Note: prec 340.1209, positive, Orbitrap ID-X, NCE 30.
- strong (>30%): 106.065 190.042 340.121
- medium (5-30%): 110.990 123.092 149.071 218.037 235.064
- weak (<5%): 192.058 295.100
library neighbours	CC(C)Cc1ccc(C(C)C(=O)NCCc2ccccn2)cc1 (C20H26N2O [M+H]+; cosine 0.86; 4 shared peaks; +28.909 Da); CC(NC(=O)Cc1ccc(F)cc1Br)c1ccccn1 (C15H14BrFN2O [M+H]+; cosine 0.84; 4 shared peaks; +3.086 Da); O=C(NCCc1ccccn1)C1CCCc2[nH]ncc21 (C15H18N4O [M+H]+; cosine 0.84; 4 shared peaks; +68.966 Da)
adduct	[M+H]+
formula	C19H18ClN3O
smiles	CC(NC(=O)Cc1cccn1-c1cccc(Cl)c1)c1cccnc1
